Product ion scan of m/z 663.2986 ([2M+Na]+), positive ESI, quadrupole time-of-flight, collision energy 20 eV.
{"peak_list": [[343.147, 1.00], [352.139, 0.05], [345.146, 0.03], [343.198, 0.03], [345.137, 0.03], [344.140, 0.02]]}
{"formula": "C17H24N2O2S", "rdbe": "7"}
